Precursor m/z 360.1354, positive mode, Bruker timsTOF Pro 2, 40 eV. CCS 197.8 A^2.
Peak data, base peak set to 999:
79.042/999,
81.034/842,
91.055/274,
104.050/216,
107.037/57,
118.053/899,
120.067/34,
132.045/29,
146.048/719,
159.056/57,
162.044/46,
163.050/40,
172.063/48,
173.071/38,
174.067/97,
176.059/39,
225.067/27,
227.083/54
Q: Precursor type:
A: [M+H]+
Q: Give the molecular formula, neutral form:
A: C21H17N3O3
Q: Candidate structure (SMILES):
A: c1c(C(=O)N(Cc2ccccc2)Cc2ccco2)noc1-c1ccncc1
